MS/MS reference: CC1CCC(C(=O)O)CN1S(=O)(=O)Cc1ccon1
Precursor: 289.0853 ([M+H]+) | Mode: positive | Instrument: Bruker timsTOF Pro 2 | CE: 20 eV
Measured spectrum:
81.072 8 C6H9+
82.030 3 C4H4NO+
96.084 4
98.024 4 C4H4NO2+
109.065 12 C7H9O+
126.092 100 C7H12NO+
145.992 11 C4H4NO3S+
164.002 3 C4H6NO4S+
179.118 2
207.114 14
271.075 72 C11H15N2O4S+
289.087 5 C11H17N2O5S+
CCS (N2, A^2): 153.3
